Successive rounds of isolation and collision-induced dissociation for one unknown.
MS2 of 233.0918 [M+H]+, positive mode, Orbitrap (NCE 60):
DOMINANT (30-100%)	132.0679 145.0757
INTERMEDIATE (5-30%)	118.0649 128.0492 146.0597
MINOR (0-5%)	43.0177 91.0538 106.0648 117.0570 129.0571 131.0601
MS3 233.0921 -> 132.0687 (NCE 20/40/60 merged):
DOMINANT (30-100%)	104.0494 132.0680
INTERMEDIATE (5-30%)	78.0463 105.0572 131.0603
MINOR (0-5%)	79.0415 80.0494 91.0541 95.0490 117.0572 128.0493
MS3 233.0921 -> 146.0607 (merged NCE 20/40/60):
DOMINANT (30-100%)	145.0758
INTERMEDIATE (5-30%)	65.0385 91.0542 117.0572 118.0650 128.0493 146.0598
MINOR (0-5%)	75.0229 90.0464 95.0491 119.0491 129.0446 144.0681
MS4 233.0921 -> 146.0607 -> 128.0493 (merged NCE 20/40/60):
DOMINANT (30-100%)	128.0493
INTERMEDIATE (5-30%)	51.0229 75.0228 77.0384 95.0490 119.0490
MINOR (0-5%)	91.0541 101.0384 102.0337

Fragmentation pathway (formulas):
C12H13N2O3+ -(C4H5O3)-> C8H8N2+
C12H13N2O3+ -(C3H5NO2)-> C9H8NO+ -(H2O)-> C9H6N+
Question: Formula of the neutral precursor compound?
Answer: C12H12N2O3
Question: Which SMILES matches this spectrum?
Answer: CC(=O)Nc1cccc2c1ccn2CC(=O)O
